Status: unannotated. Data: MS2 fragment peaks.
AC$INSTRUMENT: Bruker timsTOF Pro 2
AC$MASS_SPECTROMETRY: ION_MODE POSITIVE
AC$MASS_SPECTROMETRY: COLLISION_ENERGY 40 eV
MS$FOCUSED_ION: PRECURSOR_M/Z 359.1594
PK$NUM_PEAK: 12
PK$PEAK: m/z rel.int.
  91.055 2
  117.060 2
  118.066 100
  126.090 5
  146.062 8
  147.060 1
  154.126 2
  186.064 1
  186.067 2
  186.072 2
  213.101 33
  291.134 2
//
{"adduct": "[M+Na]+", "formula": "C18H20N6O", "name": "N,N-dimethyl-2-(2-{[(1-phenyl-1H-1,2,3,4-tetrazol-5-yl)methyl]amino}phenyl)acetamide", "smiles": "CN(C)C(=O)Cc1ccccc1NCc1nnnn1-c1ccccc1"}
